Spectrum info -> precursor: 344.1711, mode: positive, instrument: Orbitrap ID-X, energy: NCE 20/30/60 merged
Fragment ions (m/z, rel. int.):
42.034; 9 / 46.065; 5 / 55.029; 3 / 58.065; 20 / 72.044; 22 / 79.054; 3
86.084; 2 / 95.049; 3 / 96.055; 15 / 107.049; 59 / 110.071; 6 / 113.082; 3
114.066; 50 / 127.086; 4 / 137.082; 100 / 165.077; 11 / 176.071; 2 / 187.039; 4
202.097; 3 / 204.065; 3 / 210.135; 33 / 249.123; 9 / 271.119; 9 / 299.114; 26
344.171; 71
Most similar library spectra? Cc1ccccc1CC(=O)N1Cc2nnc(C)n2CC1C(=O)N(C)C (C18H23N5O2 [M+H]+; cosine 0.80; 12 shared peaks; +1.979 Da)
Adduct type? [M+H]+
Anyone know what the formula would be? C17H21N5O3
Best-matching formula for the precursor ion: C17H22N5O3+
Interpreted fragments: 210.135 C9H16N5O+, 137.082 C6H9N4+, 107.049 C7H7O+
Putative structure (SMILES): Cc1nnc2n1CC(C(=O)N(C)C)N(C(=O)Cc1cccc(O)c1)C2
